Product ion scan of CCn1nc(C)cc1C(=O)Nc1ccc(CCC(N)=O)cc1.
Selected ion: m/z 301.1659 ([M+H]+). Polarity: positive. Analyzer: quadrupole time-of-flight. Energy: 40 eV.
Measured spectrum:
137.0715 (100, C7H9N2O+), 109.0403 (91, C5H5N2O+), 111.0924 (10, C6H11N2+), 106.0658 (10, C7H8N+), 214.0972 (5, C12H12N3O+), 83.0614 (5, C4H7N2+), 255.1251 (5, C14H15N4O+), 242.1293 (3, C14H16N3O+)
CCS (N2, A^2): 164.1
